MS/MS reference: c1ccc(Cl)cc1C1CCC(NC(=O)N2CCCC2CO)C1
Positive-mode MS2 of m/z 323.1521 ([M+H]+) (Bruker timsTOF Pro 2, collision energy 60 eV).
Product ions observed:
84.081 999 C5H10N+
102.092 628 C5H12NO+
125.015 601 C7H6Cl+
67.054 132 C5H7+
82.065 80 C5H8N+
85.065 78 C5H9O+
89.039 47 C7H5+
65.039 29 C5H5+
129.070 24 C10H9+
